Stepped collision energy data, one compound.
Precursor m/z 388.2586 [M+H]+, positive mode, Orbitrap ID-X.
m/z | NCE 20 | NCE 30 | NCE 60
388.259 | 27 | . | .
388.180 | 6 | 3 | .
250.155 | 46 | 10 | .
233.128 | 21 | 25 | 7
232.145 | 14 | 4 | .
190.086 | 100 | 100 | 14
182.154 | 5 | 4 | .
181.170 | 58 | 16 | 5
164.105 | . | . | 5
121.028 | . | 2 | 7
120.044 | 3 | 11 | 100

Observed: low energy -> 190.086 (C11H12NO2+) base peak; high energy -> 120.044 (C7H6NO+) base peak.
1. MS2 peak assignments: 250.155 C13H20N3O2+; 233.128 C13H17N2O2+; 232.145 C13H18N3O+; 190.086 C11H12NO2+; 181.170 C11H21N2+; 120.044 C7H6NO+
2. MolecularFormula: C22H33N3O3
3. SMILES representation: CC(C)C(=O)Nc1ccc(C(=O)NCCNC(=O)CCC2CCCCC2)cc1
